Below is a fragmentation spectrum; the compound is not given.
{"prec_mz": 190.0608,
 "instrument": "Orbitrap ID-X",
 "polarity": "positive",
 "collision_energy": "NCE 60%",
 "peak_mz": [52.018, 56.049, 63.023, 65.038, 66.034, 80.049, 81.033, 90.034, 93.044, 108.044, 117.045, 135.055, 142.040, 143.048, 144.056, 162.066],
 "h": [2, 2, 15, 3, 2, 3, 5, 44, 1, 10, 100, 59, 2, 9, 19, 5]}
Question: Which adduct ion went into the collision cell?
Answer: [M+H]+
Question: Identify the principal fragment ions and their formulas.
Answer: 144.056 C8H6N3+; 143.048 C8H5N3+; 108.044 C6H6NO+; 90.034 C6H4N+; 63.023 C5H3+
Question: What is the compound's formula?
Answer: C9H7N3O2
Question: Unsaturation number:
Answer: 8
Question: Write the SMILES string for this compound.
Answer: O=C(O)c1cccc(-n2cccn2)n1
